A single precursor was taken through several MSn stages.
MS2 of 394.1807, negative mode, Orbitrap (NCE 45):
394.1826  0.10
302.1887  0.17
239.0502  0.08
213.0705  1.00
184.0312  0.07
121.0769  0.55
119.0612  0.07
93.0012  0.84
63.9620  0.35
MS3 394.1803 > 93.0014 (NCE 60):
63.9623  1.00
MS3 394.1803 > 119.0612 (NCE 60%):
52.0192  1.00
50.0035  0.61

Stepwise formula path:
C19H28N3O4S- -(C17H23N3O2)-> C2H5O2S-
C19H28N3O4S- -(C12H21NO4S)-> C7H7N2-
Which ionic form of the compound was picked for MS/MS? [M-H]-
Neutral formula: C19H29N3O4S
Structure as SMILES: CCS(=O)(=O)Nc1ccc(NC(=O)NC2C(C)C(OC)C23CCC3)cc1C
